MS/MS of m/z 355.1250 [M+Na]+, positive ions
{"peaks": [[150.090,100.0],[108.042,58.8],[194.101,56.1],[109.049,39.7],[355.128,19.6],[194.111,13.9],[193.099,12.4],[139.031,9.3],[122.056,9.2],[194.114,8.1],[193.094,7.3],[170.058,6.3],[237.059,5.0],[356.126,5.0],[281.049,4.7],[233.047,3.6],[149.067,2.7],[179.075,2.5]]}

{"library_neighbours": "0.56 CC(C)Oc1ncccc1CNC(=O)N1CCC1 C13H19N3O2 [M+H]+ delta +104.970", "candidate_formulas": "C11H25ClN2O7 (+2.3 ppm), C15H19F3N2O3 (+3.0 ppm), C10H20N8O3S (-6.4 ppm), C18H18F2N2O2 (+6.5 ppm), C12H23F3N2O3S (-7.1 ppm); 63 CHNOPSFCl formulas within 10 ppm", "formula": "C15H19F3N2O3", "rdbe": "6", "smiles": "CC(Oc1ccccc1C(F)(F)F)C(=O)NCC(C)(C)C(N)=O", "instrument": "Bruker timsTOF Pro 2", "collision_energy": "40 eV", "ccs": "176.3"}
